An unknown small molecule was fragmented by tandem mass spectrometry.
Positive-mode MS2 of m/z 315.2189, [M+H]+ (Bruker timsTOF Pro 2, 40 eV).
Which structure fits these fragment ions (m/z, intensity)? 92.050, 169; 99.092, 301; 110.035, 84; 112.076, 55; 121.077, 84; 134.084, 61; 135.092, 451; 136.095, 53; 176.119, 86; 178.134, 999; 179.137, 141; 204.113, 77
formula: C18H26N4O
smiles: O=C(NCCC1=CCCC1)N1CCN(Cc2ccccn2)CC1
name: N-[2-(cyclopent-1-en-1-yl)ethyl]-4-[(pyridin-2-yl)methyl]piperazine-1-carboxamide
